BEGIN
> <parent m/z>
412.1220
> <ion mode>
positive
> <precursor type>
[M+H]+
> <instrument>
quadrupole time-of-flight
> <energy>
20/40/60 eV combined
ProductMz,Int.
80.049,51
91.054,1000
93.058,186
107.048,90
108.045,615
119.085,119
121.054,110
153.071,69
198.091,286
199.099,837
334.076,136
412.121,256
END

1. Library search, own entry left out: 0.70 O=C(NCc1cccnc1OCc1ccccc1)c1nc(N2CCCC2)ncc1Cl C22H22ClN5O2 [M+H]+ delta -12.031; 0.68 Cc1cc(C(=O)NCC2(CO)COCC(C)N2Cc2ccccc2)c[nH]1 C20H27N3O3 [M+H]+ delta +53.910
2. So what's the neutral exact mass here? 411.1140
3. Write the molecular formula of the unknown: C22H21NO5S
4. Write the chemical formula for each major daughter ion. 198.091 C13H12NO+; 108.045 C6H6NO+; 107.048 C7H7O+; 93.058 C6H7N+; 91.054 C7H7+; 80.049 C5H6N+
5. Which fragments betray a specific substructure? 91.054 = benzyl/tropylium
6. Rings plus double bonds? 13
7. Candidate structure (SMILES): O=C(O)CCc1ccc(S(=O)(=O)Nc2ccc(OCc3ccccc3)cc2)cc1
8. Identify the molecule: 3-(4-{[4-(benzyloxy)phenyl]sulfamoyl}phenyl)propanoic acid
